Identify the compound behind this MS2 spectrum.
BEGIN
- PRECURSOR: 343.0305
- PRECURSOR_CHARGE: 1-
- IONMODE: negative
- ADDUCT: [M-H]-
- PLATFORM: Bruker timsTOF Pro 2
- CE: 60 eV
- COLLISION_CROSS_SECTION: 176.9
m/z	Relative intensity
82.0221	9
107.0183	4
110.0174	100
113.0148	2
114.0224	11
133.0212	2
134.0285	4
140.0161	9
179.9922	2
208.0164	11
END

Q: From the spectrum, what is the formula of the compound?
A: C15H9FN4O3S
Q: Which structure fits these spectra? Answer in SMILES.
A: O=C(Nc1nnc(-c2ccccc2)s1)c1ccc(F)cc1[N+](=O)[O-]
